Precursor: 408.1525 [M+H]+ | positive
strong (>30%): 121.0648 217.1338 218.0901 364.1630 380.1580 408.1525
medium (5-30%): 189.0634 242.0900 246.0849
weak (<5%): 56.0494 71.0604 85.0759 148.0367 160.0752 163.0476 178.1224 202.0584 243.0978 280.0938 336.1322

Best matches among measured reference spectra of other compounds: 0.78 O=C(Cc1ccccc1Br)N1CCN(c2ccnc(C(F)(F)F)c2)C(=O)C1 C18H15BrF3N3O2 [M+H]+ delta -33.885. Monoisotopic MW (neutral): 407.1457. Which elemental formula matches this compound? C20H20F3N3O3. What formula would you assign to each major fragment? 364.1630 C19H21F3N3O+; 218.0901 C9H11F3N3+; 121.0648 C8H9O+. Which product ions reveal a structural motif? 121.0648 = methoxybenzyl. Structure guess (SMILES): COc1ccc(CCC(=O)N2CCN(c3ccnc(C(F)(F)F)c3)C(=O)C2)cc1. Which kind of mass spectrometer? Orbitrap ID-X. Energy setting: 30% (normalized).
